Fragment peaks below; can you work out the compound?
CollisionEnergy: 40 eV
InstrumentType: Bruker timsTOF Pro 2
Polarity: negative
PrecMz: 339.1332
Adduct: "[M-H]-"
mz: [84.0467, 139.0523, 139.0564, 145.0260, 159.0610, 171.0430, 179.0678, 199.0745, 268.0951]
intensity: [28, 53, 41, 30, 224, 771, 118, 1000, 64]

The [M-H]- assignment implies a neutral mass of 339.1332 + 1.0073 = 340.1405 Da.
Of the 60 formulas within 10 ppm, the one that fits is C17H19F3N2O2 (+1.8 ppm, RDBE 8).
Main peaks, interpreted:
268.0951 C14H13F3NO-, loss of C3H5NO
199.0745 C11H10F3-, loss of C6H8N2O2
179.0678 C11H9F2-, loss of C6H9FN2O2
171.0430 C9H6F3-, loss of C8H12N2O2
159.0610 C11H8F-, loss of C6H10F2N2O2
Proposed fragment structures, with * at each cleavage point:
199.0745 *C1(c2cccc(C(F)(F)F)c2)CCC1
Which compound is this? N1-({1-[3-(trifluoromethyl)phenyl]cyclobutyl}methyl)cyclopropane-1,1-dicarboxamide, C17H19F3N2O2, SMILES NC(=O)C1(C(=O)NCC2(c3cccc(C(F)(F)F)c3)CCC2)CC1.
